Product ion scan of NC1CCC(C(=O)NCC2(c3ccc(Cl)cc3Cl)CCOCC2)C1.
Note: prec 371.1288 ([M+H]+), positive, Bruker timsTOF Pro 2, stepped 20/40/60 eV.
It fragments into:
67.0546 | 14% "C5H7+"
69.0702 | 9% "C5H9+"
84.0810 | 8% "C5H10N+"
112.0761 | 43% "C6H10NO+"
158.9768 | 50% "C7H5Cl2+"
162.0233 | 4% "C10H7Cl+"
164.0327 | 5%
190.0547 | 4% "C12H11Cl+"
196.9924 | 8% "C10H7Cl2+"
198.9980 | 10%
225.0234 | 6% "C12H11Cl2+"
243.0339 | 8% "C12H13Cl2O+"
260.0607 | 14% "C12H16Cl2NO+"
371.1293 | 100% "C18H25Cl2N2O2+"
